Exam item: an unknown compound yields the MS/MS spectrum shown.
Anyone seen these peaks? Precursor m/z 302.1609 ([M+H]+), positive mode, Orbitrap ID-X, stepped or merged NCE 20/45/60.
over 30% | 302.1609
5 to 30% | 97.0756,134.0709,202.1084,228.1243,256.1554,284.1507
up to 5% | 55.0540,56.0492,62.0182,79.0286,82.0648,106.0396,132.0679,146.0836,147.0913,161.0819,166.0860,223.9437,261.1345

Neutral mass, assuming [M+H]+: 302.1609 - 1.0073 = 301.1536 Da.
Candidates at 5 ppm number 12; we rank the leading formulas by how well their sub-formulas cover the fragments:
C15H19N5O2 -0.8 ppm, 92%
C12H20FN5O3 -4.6 ppm, 61%
C10H20ClN9 +2.0 ppm, 43%
C10H22F3N5S -3.9 ppm, 26%
C10H19F4N5O +3.5 ppm, 25%
Fragments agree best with C15H19N5O2, which has 9 rings plus double bonds and a -0.8 ppm error.
With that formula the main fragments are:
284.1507 C15H18N5O+, loss of water (H2O)
256.1554 C14H18N5+, loss of formic acid (or H2O + CO) (CH2O2)
202.1084 C10H12N5+, loss of C5H8O2
134.0709 C7H8N3+, loss of C8H12N2O2
97.0756 C5H9N2+, loss of C10H11N3O2
Pieces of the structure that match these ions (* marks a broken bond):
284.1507 *C(=O)C1CCCN(c2ccc(-n3nc(C)cc3C)nn2)C1
256.1554 *C1CCCN(c2ccc(-n3nc(C)cc3C)nn2)C1
97.0756 *n1nc(C)cc1C
Taken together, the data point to Cc1cc(C)n(-c2ccc(N3CCCC(C(=O)O)C3)nn2)n1 (C15H19N5O2).
